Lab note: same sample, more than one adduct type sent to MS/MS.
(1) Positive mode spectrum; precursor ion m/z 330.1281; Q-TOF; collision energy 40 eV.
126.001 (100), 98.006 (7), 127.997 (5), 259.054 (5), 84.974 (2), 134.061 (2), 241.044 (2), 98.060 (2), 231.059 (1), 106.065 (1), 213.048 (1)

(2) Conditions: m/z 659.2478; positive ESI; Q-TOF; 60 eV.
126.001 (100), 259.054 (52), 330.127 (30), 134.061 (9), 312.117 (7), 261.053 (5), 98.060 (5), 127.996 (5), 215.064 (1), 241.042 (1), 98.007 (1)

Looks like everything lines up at 329.1208 from 330.1281 as [M+H]+; 329.1203 from 659.2478 as [2M+H]+ neutral.
formula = C17H19N3O2S
fragments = from the [M+H]+ precursor, 259.054 C13H11N2O2S+, 126.001 C5H4NOS+, 98.006 C4H4NS+
smiles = Cc1nc(C(=O)Nc2cccc(C(=O)N3CCCC3)c2C)cs1
